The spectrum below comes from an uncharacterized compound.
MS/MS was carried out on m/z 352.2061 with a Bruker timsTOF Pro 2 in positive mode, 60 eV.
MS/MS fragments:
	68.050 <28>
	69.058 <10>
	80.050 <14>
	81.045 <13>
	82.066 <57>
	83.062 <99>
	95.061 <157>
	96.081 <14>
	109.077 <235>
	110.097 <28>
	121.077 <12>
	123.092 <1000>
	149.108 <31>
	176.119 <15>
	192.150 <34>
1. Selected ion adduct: [M+H]+
2. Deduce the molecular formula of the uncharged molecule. C18H29N3O2S
3. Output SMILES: Cn1nccc1C1CC2CCC(C1)N2S(=O)(=O)CCC1CCCC1
